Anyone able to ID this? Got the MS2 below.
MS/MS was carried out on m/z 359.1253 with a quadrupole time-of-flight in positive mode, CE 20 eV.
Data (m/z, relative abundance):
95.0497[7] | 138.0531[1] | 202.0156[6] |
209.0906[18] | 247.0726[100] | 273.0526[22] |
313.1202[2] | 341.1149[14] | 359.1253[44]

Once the [M+H]+ adduct is accounted for, M = 359.1253 - 1.0073 = 358.1180 Da.
Of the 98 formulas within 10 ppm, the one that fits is C13H21F3N2O4S (+1.7 ppm, RDBE 3).
Subformula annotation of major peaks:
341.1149 C13H20F3N2O3S+, loss of water (H2O)
273.0526 C8H12F3N2O3S+, loss of C5H10O
247.0726 C7H14F3N2O2S+, loss of C6H8O2
202.0156 C5H7F3NO2S+, loss of C8H15NO2
Matched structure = (3S,4S)-1-(2-cyclobutyl-2-hydroxyacetyl)-N,N-dimethyl-4-(trifluoromethyl)pyrrolidine-3-sulfonamide, C13H21F3N2O4S, CN(C)S(=O)(=O)C1CN(C(=O)C(O)C2CCC2)CC1C(F)(F)F
